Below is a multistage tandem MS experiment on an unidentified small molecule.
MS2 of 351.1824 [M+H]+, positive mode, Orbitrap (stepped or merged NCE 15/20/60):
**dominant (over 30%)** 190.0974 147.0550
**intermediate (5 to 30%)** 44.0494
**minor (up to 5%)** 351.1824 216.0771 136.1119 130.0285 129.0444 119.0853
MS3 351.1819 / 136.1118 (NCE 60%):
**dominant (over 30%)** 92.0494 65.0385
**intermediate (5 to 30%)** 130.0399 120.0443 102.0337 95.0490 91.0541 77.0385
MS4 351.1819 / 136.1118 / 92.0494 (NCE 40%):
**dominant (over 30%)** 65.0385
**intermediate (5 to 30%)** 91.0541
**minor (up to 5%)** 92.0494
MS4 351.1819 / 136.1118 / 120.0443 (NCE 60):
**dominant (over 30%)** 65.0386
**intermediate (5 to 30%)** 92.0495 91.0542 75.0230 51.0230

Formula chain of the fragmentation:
C20H23N4O2+, minus C11H9N3O2 gives C9H14N+, minus C3H8 gives C6H6N+
formula: C20H22N4O2
smiles: C(=O)(NCCc1cccc(C)c1)N(C)Cc1nc2ccccc2c(=O)[nH]1
